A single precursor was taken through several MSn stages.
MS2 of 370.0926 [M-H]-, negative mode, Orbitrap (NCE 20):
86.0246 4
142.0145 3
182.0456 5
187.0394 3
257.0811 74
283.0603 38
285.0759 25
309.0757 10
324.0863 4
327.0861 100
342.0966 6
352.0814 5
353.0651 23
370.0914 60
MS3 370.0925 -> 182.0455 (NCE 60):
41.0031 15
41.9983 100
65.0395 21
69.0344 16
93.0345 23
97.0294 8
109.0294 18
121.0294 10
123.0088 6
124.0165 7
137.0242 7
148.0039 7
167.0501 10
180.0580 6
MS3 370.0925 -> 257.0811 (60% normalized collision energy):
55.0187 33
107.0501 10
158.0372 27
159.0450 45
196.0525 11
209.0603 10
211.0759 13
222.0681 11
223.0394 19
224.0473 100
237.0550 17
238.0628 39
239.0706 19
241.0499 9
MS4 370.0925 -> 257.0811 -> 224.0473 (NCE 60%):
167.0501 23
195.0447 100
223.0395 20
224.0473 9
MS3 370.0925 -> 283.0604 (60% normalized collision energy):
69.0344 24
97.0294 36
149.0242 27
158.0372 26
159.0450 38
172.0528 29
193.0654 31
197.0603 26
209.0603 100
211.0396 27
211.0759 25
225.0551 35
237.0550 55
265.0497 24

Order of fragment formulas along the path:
C19H16NO7- -(C11H8O3)-> C8H8NO4-
C19H16NO7- -(C4H3NO3)-> C15H13O4- -(CH5O)-> C14H8O3-
C19H16NO7- -(C3H5NO2)-> C16H11O5-
formula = C19H17NO7
class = Phenylpropanoids and polyketides / Tetracyclines
smiles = NC(=O)C1=C(O)C2(O)C(=O)C3=C(O)c4c(O)cccc4CC3CC2CC1=O
name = Incyclinide
